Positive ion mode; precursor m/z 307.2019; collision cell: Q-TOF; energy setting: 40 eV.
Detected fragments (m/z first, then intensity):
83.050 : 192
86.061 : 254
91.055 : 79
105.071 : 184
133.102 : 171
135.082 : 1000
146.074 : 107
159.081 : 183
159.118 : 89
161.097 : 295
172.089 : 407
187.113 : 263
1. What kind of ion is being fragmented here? [M+H]+
2. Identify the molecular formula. C17H26N2O3
3. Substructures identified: urea, benzene ring
4. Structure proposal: O=C(NCc1ccc(C)cc1OCC1CCOC1)N(C)CC
5. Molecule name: 3-ethyl-3-methyl-1-({4-methyl-2-[(oxolan-3-yl)methoxy]phenyl}methyl)urea
